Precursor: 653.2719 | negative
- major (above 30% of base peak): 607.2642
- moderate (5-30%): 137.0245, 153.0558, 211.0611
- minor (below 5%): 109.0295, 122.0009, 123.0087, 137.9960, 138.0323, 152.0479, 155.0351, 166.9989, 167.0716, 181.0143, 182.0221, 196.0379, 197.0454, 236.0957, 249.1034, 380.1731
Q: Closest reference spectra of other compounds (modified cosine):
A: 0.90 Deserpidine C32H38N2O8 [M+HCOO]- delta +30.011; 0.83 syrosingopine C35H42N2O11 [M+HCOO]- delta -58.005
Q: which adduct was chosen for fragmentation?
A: [M+HCOO]-
Q: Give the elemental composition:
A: C33H40N2O9
Q: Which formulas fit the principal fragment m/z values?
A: 607.2642 C33H39N2O9-; 211.0611 C10H11O5-; 153.0558 C8H9O3-
Q: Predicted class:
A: Alkaloids and derivatives > Yohimbine alkaloids
Q: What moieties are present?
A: ester; methoxy; tertiary amine; benzene ring; indole; piperidine
Q: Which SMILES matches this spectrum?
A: COC(=O)C1C2CC3c4[nH]c5cc(OC)ccc5c4CCN3CC2CC(OC(=O)c2cc(OC)c(OC)c(OC)c2)C1OC
Q: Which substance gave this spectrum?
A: reserpine
Q: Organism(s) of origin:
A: Rauvolfia serpentina, Rauvolfia verticillata, Alstonia constricta and 11 more
Q: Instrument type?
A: Orbitrap ID-X
Q: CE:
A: stepped or merged NCE 15/20/60
